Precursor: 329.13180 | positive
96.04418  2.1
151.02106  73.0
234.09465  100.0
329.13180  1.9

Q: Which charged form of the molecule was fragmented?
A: [M+H]+
Q: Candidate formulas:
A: C18H20N2O2S (-0.1 ppm), C8H18F2N8O2S (+1.1 ppm), C15H21FN2O3S (-3.6 ppm), C13H20F4N2OS (+3.9 ppm), C20H21ClO2 (+4.6 ppm); 27 CHNOPSFCl formulas within 5 ppm
Q: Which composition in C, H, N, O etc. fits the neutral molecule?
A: C18H20N2O2S
Q: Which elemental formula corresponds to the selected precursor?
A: C18H21N2O2S+
Q: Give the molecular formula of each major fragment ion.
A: 234.09465 C13H16NOS+; 151.02106 C8H7OS+
Q: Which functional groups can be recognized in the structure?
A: amide; thioether; benzene ring; pyridine; piperidine
Q: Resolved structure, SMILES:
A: CSc1ccccc1C(=O)N1CCCC(Oc2ccncc2)C1
Q: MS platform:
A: Orbitrap ID-X
Q: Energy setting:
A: NCE 20%
